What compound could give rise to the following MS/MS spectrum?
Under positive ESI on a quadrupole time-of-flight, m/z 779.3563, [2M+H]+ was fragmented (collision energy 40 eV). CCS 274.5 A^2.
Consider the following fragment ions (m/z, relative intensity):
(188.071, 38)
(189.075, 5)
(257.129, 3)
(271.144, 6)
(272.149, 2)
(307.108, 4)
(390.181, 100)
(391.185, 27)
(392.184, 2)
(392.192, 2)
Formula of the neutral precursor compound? C23H23N3O3. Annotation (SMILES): O=C1CCCN1c1cccc(C(=O)N2CCCCC2c2nc3ccccc3o2)c1.
